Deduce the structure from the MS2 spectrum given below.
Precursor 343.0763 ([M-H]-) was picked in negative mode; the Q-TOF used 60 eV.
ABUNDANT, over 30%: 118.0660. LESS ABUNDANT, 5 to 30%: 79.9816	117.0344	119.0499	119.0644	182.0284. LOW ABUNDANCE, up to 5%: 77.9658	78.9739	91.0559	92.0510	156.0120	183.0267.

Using [M-H]-, the arithmetic 343.0763 + 1.0073 gives 344.0836 Da for M.
formula_candidates=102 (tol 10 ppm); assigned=C17H16N2O4S; error=+1.4 ppm; rdbe=11
Fragment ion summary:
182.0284 C8H8NO2S-, loss of C9H7NO2
119.0499 C8H7O-, loss of C9H8N2O3S
118.0660 C8H8N-, loss of C9H7NO4S
117.0344 C8H5O-, loss of C9H10N2O3S
79.9816 H2NO2S-, loss of C17H13NO2
78.9739 HNO2S-, loss of C17H14NO2
Possible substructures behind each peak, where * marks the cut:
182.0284 *C(C)c1ccc(S(N)(=O)=O)cc1
119.0499 *c1cc2ccccc2o1
118.0660 *NC(C)c1ccc(*)cc1
117.0344 *c1cc2ccccc2o1
Final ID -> CC(NC(=O)c1cc2ccccc2o1)c1ccc(S(N)(=O)=O)cc1 | C17H16N2O4S
